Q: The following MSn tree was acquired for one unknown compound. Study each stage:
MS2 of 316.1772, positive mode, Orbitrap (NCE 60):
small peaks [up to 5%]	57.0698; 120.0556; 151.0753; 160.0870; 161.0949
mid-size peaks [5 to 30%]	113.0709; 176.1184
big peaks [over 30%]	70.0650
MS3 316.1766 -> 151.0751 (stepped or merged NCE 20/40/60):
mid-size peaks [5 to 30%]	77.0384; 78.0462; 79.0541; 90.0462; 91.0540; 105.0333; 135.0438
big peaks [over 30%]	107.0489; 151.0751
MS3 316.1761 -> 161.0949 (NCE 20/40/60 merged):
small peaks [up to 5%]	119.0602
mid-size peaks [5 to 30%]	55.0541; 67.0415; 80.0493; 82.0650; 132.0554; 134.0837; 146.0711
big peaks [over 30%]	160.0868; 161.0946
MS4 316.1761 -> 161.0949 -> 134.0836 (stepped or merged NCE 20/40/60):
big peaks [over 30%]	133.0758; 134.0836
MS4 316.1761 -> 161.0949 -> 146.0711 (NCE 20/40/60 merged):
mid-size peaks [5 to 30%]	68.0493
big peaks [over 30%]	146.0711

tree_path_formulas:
C16H22N5O2+ -(C7H11N2O2)-> C9H11N3+ -(CHN)-> C8H10N2+
C16H22N5O2+ -(C7H11N2O2)-> C9H11N3+ -(CH3)-> C8H8N3+
Q: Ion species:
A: [M+H]+
Q: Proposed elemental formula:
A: C16H21N5O2
Q: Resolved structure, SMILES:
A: CC(C)(C)c1cn2nc(C(=O)N3CCCC3C(N)=O)ccc2n1
Q: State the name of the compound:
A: 1-{2-tert-butylimidazo[1,2-b]pyridazine-6-carbonyl}pyrrolidine-2-carboxamide
